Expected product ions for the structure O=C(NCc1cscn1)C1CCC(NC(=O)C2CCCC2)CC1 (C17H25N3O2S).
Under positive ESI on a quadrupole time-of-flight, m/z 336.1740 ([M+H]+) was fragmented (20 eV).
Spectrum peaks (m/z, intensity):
336.1743: 1.00 / 318.1638: 0.07 / 240.1174: 0.21 / 223.0901: 0.15 / 222.1494: 0.12 / 222.1062: 0.56 / 126.0919: 0.53 / 115.0330: 0.18
